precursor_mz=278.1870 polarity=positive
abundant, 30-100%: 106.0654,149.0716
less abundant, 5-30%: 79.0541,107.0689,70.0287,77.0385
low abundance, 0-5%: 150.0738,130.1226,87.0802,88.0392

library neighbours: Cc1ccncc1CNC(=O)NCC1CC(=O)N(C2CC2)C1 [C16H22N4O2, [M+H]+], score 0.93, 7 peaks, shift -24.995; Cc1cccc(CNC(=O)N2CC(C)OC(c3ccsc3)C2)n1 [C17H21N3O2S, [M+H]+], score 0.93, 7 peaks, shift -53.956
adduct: [M+H]+
candidate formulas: C12H24FN3O3 (-1.6 ppm), C15H23N3O2 (+2.5 ppm), C10H24ClN7 (+5.6 ppm), C8H20FN9O (+8.1 ppm), C12H27N3O2S (-9.6 ppm); 8 CHNOPSFCl formulas within 10 ppm
formula: C15H23N3O2
fragments: 149.0716 C8H9N2O+, 106.0654 C7H8N+, 79.0541 C6H7+
rdbe: 6
smiles: CCC1(C)CN(C(=O)NCc2cccc(C)n2)CCO1
instrument: Bruker timsTOF Pro 2
collision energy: 40 eV
ccs: 167.1
